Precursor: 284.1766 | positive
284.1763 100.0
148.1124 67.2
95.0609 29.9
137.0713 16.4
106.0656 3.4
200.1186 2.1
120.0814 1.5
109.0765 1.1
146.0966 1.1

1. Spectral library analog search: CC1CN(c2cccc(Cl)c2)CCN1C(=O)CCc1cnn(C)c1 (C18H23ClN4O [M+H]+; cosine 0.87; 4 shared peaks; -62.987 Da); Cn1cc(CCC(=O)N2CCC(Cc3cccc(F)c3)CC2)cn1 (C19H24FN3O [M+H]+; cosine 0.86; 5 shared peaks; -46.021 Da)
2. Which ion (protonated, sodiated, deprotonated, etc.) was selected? [M+H]+
3. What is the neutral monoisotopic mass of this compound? 283.1685
4. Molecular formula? C17H21N3O
5. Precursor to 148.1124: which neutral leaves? C7H8N2O
6. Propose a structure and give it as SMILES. c1nn(C)cc1CCC(=O)N1c2ccccc2CCC1C
7. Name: 1-(2-methyl-1,2,3,4-tetrahydroquinolin-1-yl)-3-(1-methyl-1H-pyrazol-4-yl)propan-1-one
8. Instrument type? Bruker timsTOF Pro 2
9. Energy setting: 20 eV
10. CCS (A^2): 176.0
